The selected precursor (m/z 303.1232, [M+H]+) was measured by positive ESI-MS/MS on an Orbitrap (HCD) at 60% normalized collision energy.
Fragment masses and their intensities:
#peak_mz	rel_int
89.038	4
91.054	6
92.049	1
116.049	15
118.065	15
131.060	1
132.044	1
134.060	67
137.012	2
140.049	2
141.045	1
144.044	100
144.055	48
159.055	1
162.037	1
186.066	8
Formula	C18H14N4O
Smiles	O=C(Nc1cn[nH]c1-c1ccccc1)c1ccc2[nH]ccc2c1
